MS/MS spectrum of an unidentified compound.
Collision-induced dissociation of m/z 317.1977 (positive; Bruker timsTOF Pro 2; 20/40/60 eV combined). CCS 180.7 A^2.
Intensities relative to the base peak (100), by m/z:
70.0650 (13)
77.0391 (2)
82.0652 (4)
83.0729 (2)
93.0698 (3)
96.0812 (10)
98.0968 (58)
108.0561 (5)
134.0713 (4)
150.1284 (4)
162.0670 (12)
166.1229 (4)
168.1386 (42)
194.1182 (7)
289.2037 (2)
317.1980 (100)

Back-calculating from [M+H]+, 317.1977 - 1.0073 yields a neutral mass of 316.1904 Da.
Formula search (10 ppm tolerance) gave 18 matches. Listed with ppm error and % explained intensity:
C17H24N4O2 +1.6 ppm, 60%
C14H25FN4O3 -2.0 ppm, 56%
C10H21FN10O +6.5 ppm, 52%
C14H28N4O2S -9.1 ppm, 52%
C15H23F3N4 +9.3 ppm, 49%
Selected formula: C17H24N4O2 (error +1.6 ppm, RDBE 8).
Fragment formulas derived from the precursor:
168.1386 C10H18NO+, loss of C7H7N3O
166.1229 C10H16NO+, loss of C7H9N3O
162.0670 C8H8N3O+, loss of C9H17NO
150.1284 C10H16N+, loss of C7H9N3O2
134.0713 C7H8N3+, loss of C10H17NO2
108.0561 C5H6N3+, loss of C12H19NO2
98.0968 C6H12N+, loss of C11H13N3O2
96.0812 C6H10N+, loss of C11H15N3O2
70.0650 C4H8N+, loss of C13H17N3O2
Verdict: o1nc(-c2cnn(C)c2)cc1CN1CCCC2C(O)C(C)(C)C21 (formula C17H24N4O2).
